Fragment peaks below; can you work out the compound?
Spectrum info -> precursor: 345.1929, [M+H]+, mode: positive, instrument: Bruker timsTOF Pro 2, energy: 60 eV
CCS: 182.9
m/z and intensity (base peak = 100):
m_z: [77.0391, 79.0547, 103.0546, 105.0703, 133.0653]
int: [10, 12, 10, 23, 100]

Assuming [M+H]+, what neutral mass results? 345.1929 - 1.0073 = 344.1856 Da.
41 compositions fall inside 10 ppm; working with C18H24N4O3 (+2.3 ppm; RDBE 9).
Peak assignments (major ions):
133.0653 C9H9O+, loss of C9H16N4O2
105.0703 C8H9+, loss of C10H16N4O3
103.0546 C8H7+, loss of C10H18N4O3
79.0547 C6H7+, loss of C12H18N4O3
77.0391 C6H5+, loss of C12H20N4O3; phenyl
Possible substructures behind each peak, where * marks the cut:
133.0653 *Cc1ccc2c(c1)CCO2
The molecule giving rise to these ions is n1[nH]c(=O)n(CC)c1C1CC(OC)CN1Cc1ccc2c(c1)CCO2 (C18H24N4O3).
